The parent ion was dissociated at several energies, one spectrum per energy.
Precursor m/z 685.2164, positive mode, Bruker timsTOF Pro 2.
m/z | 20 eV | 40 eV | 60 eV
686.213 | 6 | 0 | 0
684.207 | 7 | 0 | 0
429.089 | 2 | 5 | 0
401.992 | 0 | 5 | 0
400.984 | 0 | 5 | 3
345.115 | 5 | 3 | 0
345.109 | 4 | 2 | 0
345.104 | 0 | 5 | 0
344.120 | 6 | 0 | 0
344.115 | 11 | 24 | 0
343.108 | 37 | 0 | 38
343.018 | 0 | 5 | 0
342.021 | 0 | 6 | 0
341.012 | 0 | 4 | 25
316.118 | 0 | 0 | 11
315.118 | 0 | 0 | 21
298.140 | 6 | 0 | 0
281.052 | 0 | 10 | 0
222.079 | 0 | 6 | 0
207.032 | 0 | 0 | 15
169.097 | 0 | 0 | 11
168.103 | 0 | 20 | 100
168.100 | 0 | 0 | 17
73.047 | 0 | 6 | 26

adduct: [2M+H]+
fragments: 315.118 C14H20FN2O3S+; 169.097 C8H13N2O2+
formula: C15H19FN2O4S
smiles: O=C1OCCC1N1CCCC(NS(=O)(=O)c2cccc(F)c2)C1
